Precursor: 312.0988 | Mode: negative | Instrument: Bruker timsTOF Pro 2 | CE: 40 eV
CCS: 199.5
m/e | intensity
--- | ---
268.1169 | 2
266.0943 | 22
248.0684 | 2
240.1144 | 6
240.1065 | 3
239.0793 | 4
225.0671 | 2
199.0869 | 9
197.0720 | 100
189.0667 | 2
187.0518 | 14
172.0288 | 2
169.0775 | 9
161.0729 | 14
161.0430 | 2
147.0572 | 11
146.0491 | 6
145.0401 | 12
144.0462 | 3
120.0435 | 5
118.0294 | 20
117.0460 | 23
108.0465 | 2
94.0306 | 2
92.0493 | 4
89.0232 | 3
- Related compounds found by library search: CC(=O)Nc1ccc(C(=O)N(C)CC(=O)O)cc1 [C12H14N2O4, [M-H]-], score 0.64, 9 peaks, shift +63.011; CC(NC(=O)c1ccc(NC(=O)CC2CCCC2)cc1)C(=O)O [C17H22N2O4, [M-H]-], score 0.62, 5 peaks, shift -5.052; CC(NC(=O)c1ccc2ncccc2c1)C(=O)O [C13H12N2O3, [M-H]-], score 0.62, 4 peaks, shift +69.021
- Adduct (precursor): [M-H]-
- Possible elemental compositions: C16H15N3O4 (-0.6 ppm), C12H19F3NO3P (+2.0 ppm), C11H21FNO6P (-9.5 ppm); 47 CHNOPSFCl formulas within 10 ppm
- Neutral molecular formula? C16H15N3O4
- Looking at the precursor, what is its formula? C16H14N3O4-
- Which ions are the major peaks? 266.0943 C15H12N3O2-; 197.0720 C12H9N2O-; 187.0518 C10H7N2O2-; 161.0729 C9H9N2O-; 147.0572 C8H7N2O-; 145.0401 C8H5N2O-; 118.0294 C7H4NO-; 117.0460 C7H5N2-
- Can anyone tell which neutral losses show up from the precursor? CH2O2 (formic acid (or H2O + CO)) to 266.0943
- Compute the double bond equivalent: 11
- Elucidated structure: CC(NC(=O)c1ccc(NC(=O)c2ccccn2)cc1)C(=O)O
